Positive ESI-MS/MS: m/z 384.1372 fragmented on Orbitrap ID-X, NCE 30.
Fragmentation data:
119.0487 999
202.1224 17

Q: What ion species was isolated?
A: [M+H]+
Q: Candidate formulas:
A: C20H21N3O3S (-1.1 ppm), C11H21N5O10 (+2.8 ppm), C12H20ClF2N7O3 (+3.9 ppm); 56 CHNOPSFCl formulas within 5 ppm
Q: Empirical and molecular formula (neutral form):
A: C20H21N3O3S
Q: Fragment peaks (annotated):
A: 119.0487 C8H7O+
Q: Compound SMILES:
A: Cc1ccc(C(=O)N2CCC(N=C3NS(=O)(=O)c4ccccc43)CC2)cc1
